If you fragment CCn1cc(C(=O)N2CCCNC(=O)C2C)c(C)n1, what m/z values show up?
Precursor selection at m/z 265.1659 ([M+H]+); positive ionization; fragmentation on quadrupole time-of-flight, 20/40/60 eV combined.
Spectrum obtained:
82.0293 : 2 C4H4NO+
109.0405 : 57 C5H5N2O+
127.0874 : 3 C6H11N2O+
137.0718 : 100 C7H9N2O+
194.1296 : 20 C10H16N3O+
237.1714 : 10 C12H21N4O+
265.1665 : 5 C13H21N4O2+
